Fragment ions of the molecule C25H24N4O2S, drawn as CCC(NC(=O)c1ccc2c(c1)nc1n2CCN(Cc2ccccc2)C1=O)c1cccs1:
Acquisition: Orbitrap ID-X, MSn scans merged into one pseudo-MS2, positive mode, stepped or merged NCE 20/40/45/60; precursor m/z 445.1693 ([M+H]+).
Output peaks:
[51.0229,3.0%]
[63.0229,3.6%]
[65.0385,28.5%]
[91.0540,100.0%] C7H7+
[97.0105,5.9%] C5H5S+
[125.0418,5.8%] C7H9S+
[214.0612,10.7%] C11H8N3O2+
[214.0724,3.2%]
[321.1348,11.0%] C18H17N4O2+
[445.1692,30.7%] C25H25N4O2S+
